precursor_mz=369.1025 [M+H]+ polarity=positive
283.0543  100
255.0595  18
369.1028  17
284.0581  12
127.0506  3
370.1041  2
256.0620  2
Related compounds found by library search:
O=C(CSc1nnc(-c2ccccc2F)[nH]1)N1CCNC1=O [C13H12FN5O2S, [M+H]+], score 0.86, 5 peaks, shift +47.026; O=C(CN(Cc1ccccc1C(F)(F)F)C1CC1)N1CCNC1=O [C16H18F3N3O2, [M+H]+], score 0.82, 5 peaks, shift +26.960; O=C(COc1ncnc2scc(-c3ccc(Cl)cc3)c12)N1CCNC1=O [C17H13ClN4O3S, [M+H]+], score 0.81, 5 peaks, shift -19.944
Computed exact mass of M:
368.0943
Formula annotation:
C18H16N4O3S
Structural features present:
amide; imide; urea; benzene ring; thiophene; pyrimidine
What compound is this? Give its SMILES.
C(Oc1ncnc2scc(-c3ccc(C)cc3)c12)C(=O)N1CCNC1=O
Instrument:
Bruker timsTOF Pro 2
Collision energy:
20 eV
Collision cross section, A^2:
186.9
